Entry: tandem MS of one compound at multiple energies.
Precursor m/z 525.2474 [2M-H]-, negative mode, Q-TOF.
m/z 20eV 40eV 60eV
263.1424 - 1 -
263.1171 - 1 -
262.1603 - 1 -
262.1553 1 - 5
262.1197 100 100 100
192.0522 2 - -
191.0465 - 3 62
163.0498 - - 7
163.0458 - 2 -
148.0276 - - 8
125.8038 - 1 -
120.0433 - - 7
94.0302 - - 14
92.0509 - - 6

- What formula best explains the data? C13H17N3O3
- Compound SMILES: CC(NC(=O)c1cncc(O)c1)C(=O)N1CCCC1
